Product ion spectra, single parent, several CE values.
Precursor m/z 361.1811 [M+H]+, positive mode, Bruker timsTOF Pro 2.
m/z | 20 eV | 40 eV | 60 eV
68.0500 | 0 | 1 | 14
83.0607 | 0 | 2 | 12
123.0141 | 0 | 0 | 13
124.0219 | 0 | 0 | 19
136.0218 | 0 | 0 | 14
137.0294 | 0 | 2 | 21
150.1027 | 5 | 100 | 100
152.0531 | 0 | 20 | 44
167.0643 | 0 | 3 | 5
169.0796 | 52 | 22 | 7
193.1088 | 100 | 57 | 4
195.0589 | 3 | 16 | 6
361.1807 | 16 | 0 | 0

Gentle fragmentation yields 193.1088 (C9H13N4O+) as the main ion, while stronger fragmentation makes 150.1027 (C8H12N3+) the main ion.
- What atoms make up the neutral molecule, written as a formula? C17H24N6OS
- Suggested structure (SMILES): CCc1nc2n(n1)CCCC2NC(=O)N1CCC(c2nccs2)CC1
- What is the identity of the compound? N-{2-ethyl-5H,6H,7H,8H-[1,2,4]triazolo[1,5-a]pyridin-8-yl}-4-(1,3-thiazol-2-yl)piperidine-1-carboxamide
